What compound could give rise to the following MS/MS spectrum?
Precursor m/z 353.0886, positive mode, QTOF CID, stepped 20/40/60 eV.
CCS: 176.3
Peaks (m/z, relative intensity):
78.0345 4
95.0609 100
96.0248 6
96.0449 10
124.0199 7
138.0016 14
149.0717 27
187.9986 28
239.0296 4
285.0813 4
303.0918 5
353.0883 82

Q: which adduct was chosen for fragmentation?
[M+H]+
Suggest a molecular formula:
C15H14F2N4O2S
Name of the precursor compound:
3-({2-[(difluoromethyl)sulfanyl]pyridin-3-yl}formamido)-N-(pyridin-4-yl)propanamide
Which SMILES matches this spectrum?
FC(F)Sc1ncccc1C(=O)NCCC(=O)Nc1ccncc1
